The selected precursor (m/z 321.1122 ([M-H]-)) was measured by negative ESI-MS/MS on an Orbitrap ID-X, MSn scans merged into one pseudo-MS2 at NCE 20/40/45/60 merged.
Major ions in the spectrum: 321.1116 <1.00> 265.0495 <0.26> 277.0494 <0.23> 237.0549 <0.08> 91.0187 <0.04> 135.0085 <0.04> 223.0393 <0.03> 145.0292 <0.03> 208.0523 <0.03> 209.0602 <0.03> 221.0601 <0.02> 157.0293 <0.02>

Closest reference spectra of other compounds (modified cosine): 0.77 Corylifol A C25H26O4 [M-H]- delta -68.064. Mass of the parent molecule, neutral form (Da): 322.1205. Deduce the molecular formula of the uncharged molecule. C20H18O4. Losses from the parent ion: C4H8 (butene) to 265.0495. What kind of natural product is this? Shikimates and Phenylpropanoids / Isoflavonoids. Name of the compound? Neobavaisoflavone. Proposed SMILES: CC(C)=CCc1cc(-c2coc3cc(O)ccc3c2=O)ccc1O. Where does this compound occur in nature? Cullen corylifolium, Erythrina sigmoidea, Erythrina latissima.
